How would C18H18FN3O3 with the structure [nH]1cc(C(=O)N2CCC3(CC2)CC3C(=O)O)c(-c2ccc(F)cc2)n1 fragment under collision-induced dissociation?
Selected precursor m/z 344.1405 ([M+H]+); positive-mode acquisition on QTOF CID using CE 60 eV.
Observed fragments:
| m/z | rel. int. |
|---|---|
| 95.030 | 90 |
| 107.030 | 90 |
| 122.041 | 37 |
| 133.046 | 112 |
| 134.041 | 528 |
| 146.041 | 64 |
| 148.021 | 65 |
| 162.036 | 862 |
| 189.047 | 999 |
Collision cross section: 180.8
